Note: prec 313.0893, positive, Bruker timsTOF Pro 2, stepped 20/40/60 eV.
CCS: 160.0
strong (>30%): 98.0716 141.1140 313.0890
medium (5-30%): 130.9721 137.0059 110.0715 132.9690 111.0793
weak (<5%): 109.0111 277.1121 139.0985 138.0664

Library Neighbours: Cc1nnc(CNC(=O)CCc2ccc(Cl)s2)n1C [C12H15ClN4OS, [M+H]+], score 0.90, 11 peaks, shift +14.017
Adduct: [M+H]+
Formula: C13H17ClN4OS
Smiles: Cc1nnc(CN(C)C(=O)CCc2ccc(Cl)s2)n1C
